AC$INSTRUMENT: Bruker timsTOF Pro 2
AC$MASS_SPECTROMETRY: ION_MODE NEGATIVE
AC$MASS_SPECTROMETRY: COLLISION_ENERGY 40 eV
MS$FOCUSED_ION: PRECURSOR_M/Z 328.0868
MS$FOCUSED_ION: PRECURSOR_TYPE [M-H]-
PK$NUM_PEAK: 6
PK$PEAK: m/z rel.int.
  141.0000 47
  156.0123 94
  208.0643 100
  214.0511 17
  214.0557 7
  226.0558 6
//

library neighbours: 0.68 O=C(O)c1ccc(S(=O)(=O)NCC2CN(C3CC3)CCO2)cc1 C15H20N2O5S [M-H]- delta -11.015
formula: C14H19NO6S
fragments: 208.0643 C7H14NO4S-; 156.0123 C6H6NO2S-; 141.0000 C6H5O2S-
smiles: CC(COC1CCOC1)NS(=O)(=O)c1cccc(C(=O)O)c1
